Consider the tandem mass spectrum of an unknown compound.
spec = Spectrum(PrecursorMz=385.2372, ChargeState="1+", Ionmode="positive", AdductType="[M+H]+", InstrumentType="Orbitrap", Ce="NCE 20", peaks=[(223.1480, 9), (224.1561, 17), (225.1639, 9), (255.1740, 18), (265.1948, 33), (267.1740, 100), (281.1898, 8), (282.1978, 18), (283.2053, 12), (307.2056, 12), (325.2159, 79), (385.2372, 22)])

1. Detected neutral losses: C2H4O2 (acetic acid) to 325.2159
2. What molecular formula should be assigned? C24H32O4
3. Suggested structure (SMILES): CC(=O)OC1(C(C)=O)CCC2C3C=C(C)C4=CC(=O)CCC4(C)C3CCC21C
4. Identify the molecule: Megestrol acetate
